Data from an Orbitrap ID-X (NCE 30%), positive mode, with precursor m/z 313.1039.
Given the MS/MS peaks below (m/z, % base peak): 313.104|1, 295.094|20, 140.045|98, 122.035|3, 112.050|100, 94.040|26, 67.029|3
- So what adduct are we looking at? [M+H]+
- Ion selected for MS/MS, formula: C14H13N6O3+
- What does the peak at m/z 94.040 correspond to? C4H4N3+
- So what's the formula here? C14H12N6O3
- SMILES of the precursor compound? Nc1nccnc1C(=O)Nc1cccc(N2C(=O)CNC2=O)c1
